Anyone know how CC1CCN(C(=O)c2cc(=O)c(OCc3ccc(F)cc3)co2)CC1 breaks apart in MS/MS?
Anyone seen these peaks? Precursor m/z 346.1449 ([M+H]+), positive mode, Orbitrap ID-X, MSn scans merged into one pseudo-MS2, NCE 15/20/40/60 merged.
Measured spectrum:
(57.0135;19); (59.0291;7); (63.0229;9) [C5H3+]; (83.0291;40); (89.0385;3) [C7H5+]; (109.0446;100) [C7H6F+]; (346.1444;4) [C19H21FNO4+]
